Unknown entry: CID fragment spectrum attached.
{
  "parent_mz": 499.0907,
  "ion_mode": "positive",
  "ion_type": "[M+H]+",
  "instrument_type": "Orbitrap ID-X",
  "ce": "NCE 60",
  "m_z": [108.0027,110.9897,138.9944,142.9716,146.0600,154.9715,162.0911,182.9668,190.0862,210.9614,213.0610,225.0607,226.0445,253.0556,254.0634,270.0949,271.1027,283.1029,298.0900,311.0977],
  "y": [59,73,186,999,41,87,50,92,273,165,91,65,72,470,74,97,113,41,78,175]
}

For [M+H]+ the neutral molecule weighs 499.0907 - 1.0073 = 498.0834.
Candidate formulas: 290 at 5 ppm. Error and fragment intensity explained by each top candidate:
C16H19N8O7PS -0.2 ppm, 100%
C17H18F4N4O7S +0.4 ppm, 100%
C25H23ClN2O3S2 -0.9 ppm, 100%
Peak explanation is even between C25H23ClN2O3S2 and C16H19N8O7PS. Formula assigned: C25H23ClN2O3S2 (-0.9 ppm, RDBE 15).
Formulas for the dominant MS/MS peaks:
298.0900 C17H16NO2S+, loss of C8H8ClNOS
270.0949 C16H16NOS+, loss of C9H8ClNO2S
254.0634 C15H12NOS+, loss of C10H12ClNO2S
210.9614 C9H4ClO2S+, loss of C16H20N2OS
182.9668 C8H4ClOS+, loss of C17H20N2O2S
162.0911 C10H12NO+, loss of C15H12ClNO2S2
154.9715 C7H4ClS+, loss of C18H20N2O3S
142.9716 C6H4ClS+, loss of C19H20N2O3S
108.0027 C6H4S+, loss of C19H20ClN2O3S
The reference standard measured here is GNE-140, C25H23ClN2O3S2, S(C1=C(O)CC(c2ccc(N3CCOCC3)cc2)(c2ccsc2)NC1=O)c1ccccc1Cl.
What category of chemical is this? Morpholines
